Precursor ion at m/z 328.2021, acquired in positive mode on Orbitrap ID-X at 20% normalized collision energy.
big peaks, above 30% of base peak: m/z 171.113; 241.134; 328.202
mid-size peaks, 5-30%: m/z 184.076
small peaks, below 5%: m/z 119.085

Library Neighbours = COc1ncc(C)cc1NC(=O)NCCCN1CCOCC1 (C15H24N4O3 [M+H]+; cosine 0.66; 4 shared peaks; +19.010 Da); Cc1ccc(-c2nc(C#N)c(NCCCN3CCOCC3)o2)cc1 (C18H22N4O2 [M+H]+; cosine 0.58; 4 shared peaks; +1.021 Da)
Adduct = [M+H]+
Formula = C19H25N3O2
Fragments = 241.134 C15H17N2O+, 184.076 C12H10NO+, 171.113 C8H15N2O2+
Name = 1-METHYL-N-[3-(MORPHOLIN-4-YL)PROPYL]-4-PHENYL-1H-PYRROLE-2-CARBOXAMIDE
Smiles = Cn1cc(-c2ccccc2)cc1C(=O)NCCCN1CCOCC1
